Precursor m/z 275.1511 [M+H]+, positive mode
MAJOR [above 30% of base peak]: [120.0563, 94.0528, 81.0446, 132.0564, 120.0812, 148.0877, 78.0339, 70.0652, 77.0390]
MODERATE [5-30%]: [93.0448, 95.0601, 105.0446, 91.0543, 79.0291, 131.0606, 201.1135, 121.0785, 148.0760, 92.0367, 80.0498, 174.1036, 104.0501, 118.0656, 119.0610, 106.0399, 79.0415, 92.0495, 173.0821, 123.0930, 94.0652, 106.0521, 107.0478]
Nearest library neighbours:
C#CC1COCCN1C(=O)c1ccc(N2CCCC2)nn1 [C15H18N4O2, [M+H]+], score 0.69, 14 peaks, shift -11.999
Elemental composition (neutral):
C14H18N4O2
Any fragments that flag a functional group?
70.0652 = pyrrolinium (proline/pyrrolidine immonium)
Report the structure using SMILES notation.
O(C)CC(C#C)NC(=O)c1ccc(N2CCCC2)nn1
Instrument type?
Bruker timsTOF Pro 2
Collision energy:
60 eV
CCS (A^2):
171.9
